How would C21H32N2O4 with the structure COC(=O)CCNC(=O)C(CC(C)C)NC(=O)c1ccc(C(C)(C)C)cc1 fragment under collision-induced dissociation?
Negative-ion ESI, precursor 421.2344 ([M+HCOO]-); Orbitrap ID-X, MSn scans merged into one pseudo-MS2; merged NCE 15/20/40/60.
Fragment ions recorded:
- INTENSE [30-100%]: 41.998 [CNO-]; 289.191 [C17H25N2O2-]; 375.228 [C21H31N2O4-]
- MODERATE [5-30%]: 44.998 [CHO2-]; 155.082 [C7H11N2O2-]; 176.107 [C11H14NO-]
- FAINT [0-5%]: 41.003 [C2HO-]; 82.066 [C5H8N-]; 246.185 [C16H24NO-]; 272.164 [C17H22NO2-]
